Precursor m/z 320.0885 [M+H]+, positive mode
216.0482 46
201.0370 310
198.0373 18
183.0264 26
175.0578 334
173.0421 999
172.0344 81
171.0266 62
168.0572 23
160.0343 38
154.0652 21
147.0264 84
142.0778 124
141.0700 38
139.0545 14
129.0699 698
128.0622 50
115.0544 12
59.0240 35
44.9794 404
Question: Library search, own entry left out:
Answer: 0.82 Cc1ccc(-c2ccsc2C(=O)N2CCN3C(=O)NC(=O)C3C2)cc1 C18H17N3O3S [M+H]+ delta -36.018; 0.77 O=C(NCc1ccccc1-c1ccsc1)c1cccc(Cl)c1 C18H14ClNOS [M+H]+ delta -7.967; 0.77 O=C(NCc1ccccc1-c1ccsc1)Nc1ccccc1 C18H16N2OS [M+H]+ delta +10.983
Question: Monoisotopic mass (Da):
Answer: 319.0813
Question: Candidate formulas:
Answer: C15H17N3OS2 (-0.3 ppm), C8H19Cl2N5O4 (-0.6 ppm), C10H9F4N7O (+2.4 ppm), C13H18ClNO6 (-3.3 ppm), C9H20Cl2FN5S (+3.7 ppm); 32 CHNOPSFCl formulas within 5 ppm
Question: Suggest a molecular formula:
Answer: C15H17N3OS2
Question: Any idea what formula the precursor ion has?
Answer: C15H18N3OS2+
Question: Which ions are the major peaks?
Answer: 175.0578 C11H11S+; 173.0421 C11H9S+; 44.9794 CHS+
Question: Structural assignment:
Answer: CCNC(=S)NNC(=O)c1csc(C)c1-c1ccccc1
Question: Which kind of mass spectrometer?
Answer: Orbitrap ID-X
Question: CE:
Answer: NCE 60%
